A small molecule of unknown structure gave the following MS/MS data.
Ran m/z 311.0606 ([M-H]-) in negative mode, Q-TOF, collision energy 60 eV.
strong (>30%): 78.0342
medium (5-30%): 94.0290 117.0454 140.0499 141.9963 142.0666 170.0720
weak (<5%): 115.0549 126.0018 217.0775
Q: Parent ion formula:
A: C15H11N4O2S-
Q: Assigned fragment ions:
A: 170.0720 C10H8N3-, 141.9963 C5H4NO2S-, 78.0342 C5H4N-
Q: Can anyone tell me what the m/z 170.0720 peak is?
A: C10H8N3-
Q: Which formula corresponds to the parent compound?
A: C15H12N4O2S
Q: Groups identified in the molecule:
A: aniline nitrogen, sulfonamide, benzene ring, pyridine
Q: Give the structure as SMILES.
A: O=S(=O)(Nc1ccc(-c2ccccc2)nn1)c1cccnc1
